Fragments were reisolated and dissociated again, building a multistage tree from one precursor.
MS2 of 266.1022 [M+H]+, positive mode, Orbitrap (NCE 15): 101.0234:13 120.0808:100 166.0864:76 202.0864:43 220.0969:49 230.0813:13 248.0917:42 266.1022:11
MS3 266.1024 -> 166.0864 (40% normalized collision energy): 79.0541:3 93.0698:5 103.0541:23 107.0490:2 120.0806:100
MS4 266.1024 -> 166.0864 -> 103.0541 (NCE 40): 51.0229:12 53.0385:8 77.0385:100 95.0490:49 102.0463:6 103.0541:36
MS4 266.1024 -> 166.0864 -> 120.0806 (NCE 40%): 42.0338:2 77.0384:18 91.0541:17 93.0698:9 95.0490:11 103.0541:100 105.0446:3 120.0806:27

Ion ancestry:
C13H16NO5+ -(C4H4O3)-> C9H12NO2+ -(CH5NO2)-> C8H7+
C13H16NO5+ -(C4H4O3)-> C9H12NO2+ -(CH2O2)-> C8H10N+
- Formula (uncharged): C13H15NO5
- Which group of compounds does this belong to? Carboxylic acids and derivatives / Amino acids, peptides, and analogues
- Propose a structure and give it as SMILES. O=C(O)CCC(=O)NC(Cc1ccccc1)C(=O)O
- Which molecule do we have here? Succinic acid L-phenylalanine
